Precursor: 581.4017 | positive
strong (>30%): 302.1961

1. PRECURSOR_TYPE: [2M+Na]+
2. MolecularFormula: C14H25N5O
3. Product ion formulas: 302.1961 C14H25N5NaO+
4. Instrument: Bruker timsTOF Pro 2
5. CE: 20 eV
6. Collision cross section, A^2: 253.1
